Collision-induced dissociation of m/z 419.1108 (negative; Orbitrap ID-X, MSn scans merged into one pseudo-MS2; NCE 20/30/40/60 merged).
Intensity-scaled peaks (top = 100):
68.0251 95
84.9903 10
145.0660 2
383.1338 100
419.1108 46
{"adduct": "[M+Cl]-", "formula": "C17H19F3N4O3", "fragments": "383.1338 C17H18F3N4O3-, 84.9903 CF3O-, 68.0251 C2H2N3-", "neutral_losses": "ClH (hydrogen chloride) to 383.1338", "smiles": "O=C(CCn1ccnn1)NC1(c2cccc(OC(F)(F)F)c2)CCOCC1"}
